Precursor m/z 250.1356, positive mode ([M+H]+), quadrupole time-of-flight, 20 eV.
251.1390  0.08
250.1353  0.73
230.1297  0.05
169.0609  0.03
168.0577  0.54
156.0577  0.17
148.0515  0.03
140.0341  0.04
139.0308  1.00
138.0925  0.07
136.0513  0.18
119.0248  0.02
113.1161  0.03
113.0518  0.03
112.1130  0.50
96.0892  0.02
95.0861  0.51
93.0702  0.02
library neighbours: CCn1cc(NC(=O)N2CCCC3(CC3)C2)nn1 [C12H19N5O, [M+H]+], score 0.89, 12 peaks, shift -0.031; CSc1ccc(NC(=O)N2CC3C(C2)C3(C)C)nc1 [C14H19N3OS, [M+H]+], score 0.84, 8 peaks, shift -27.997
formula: C13H16FN3O
smiles: O=C(Nc1cccnc1F)N1CC2CCCCC21
name: rac-(1R,6R)-N-(2-fluoropyridin-3-yl)-7-azabicyclo[4.2.0]octane-7-carboxamide
